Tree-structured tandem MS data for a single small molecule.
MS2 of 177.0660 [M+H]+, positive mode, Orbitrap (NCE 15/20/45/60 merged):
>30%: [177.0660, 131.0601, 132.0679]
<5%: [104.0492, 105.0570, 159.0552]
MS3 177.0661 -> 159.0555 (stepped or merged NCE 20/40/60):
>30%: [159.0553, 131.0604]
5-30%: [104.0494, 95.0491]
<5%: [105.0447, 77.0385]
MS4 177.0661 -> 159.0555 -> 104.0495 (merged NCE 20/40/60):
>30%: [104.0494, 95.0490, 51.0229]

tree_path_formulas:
C9H9N2O2+ -(H2O)-> C9H7N2O+ -(C2HNO)-> C7H6N+
1. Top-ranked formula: C9H8N2O2
2. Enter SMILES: O=C(O)Cc1ccc2nc[nH]c2c1
